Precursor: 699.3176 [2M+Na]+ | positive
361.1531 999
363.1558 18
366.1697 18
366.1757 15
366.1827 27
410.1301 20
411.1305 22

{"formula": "C20H22N2O3", "instrument": "Bruker timsTOF Pro 2", "collision_energy": "60 eV", "ccs": "258.8"}
